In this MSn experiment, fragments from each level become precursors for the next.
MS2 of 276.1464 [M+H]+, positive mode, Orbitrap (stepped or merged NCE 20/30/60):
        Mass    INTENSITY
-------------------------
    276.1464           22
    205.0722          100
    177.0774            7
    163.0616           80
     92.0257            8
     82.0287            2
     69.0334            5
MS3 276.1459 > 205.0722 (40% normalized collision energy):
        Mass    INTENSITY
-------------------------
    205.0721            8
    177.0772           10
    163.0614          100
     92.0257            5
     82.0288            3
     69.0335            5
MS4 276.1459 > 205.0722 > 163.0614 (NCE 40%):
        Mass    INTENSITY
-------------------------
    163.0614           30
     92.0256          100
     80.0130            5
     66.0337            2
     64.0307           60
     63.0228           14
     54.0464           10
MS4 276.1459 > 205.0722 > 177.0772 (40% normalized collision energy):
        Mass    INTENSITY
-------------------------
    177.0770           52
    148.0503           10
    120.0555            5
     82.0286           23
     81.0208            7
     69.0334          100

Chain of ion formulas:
C13H18N5O2+ -(C4H9N)-> C9H9N4O2+ -(C2H2O)-> C7H7N4O+
C13H18N5O2+ -(C4H9N)-> C9H9N4O2+ -(CO)-> C8H9N4O+
- Which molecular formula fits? C13H17N5O2
- Top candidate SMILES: n1nc2ccc(OC)nn2c1CCC(=O)N1CCCC1
